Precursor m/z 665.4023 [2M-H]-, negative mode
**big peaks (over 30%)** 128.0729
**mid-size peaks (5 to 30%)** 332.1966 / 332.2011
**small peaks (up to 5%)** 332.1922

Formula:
C18H27N3O3
Functional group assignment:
carboxylic acid, tertiary amine, urea, benzene ring, piperidine
Structure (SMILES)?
c1(CC(CN(C)C)NC(=O)N2CCCC(C(=O)O)C2)ccccc1
Record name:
(3R)-1-{[1-(dimethylamino)-3-phenylpropan-2-yl]carbamoyl}piperidine-3-carboxylic acid
Which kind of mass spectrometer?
Bruker timsTOF Pro 2
CE:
40 eV
Collision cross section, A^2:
259.0
